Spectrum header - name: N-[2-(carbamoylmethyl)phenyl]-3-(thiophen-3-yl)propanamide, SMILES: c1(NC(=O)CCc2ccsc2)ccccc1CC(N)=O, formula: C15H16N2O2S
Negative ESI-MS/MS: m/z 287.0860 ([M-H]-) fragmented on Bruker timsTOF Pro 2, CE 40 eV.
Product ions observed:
(111.0274,100)|(106.0662,86)|(96.0039,39)|(109.0116,27)|(226.0697,15)|(132.0460,10)|(146.0602,7)|(244.0813,6)|(137.0060,4)|(129.0610,3)|(129.0577,3)
